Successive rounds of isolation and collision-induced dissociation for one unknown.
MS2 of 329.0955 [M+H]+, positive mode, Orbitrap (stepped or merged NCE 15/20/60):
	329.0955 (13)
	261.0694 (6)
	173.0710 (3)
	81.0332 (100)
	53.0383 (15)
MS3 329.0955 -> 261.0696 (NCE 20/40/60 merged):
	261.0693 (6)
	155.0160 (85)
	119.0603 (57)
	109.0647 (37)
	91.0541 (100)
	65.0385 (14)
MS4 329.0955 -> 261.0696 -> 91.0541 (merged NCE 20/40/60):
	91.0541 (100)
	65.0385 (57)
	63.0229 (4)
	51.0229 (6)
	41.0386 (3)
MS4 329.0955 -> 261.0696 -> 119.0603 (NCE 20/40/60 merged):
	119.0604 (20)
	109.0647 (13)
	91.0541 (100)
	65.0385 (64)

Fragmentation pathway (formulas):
C17H17N2O3S+ -(C4H4O)-> C13H13N2O2S+ -(C6H6N2O2S)-> C7H7+
FORMULA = C17H16N2O3S
SMILES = Cc1ccc(S(=O)(=O)N(Cc2ccco2)c2ccccn2)cc1
NAME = N-(2-furylmethyl)-4-methyl-N-(2-pyridinyl)benzenesulfonamide
